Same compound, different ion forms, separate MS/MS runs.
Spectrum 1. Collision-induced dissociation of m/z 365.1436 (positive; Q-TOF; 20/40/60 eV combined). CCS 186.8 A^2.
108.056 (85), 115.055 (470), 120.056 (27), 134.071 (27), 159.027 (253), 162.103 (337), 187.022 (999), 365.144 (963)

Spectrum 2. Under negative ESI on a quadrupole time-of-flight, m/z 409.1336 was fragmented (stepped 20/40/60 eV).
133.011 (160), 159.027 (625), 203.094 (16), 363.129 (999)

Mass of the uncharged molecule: 364.1363 from 365.1436 as [M+H]+; 364.1354 from 409.1336 as [M+HCOO]-.
Formula	C20H20N4OS
Fragments	from the [M+H]+ precursor, 187.022 C11H7OS+; 162.103 C9H12N3+; 159.027 C10H7S+; 108.056 C5H6N3+
Smiles	O=C(NCC1CCCN1c1cccnn1)c1cscc1-c1ccccc1
